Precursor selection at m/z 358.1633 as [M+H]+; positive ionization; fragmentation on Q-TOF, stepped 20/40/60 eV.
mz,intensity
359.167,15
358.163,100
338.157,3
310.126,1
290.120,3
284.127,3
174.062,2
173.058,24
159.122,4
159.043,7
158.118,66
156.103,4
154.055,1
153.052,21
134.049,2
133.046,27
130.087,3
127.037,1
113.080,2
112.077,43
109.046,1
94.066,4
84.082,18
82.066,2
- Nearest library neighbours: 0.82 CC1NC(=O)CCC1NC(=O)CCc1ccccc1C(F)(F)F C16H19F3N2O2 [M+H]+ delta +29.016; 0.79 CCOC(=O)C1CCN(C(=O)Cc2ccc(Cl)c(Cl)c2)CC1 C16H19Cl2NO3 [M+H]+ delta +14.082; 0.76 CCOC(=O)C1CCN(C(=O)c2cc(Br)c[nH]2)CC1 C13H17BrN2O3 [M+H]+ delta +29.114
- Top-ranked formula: C18H22F3NO3
- Translate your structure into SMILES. CCOC(=O)C1CCN(C(=O)CCc2cccc(C(F)(F)F)c2)CC1
